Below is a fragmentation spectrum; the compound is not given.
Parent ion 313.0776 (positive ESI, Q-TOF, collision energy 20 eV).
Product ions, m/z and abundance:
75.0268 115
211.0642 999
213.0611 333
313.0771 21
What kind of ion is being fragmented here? [M+H]+
Formula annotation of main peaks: 211.0642 C10H12ClN2O+; 75.0268 C3H7S+
The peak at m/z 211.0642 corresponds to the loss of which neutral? C4H6OS
Formula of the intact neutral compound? C14H17ClN2O2S
List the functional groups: amide; lactam; thioether; benzene ring; aryl chloride
Propose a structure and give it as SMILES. CSC(C)C(=O)Nc1cc(N2CCCC2=O)ccc1Cl
